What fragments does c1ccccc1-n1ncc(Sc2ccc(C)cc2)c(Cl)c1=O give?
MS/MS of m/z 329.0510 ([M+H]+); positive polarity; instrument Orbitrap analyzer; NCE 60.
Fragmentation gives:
strong (>30%): 95.0493 146.0606 123.0266 105.0450 250.0698 92.0496 329.0531
medium (5-30%): 118.0654 119.0495 148.0346 253.0210 65.0386
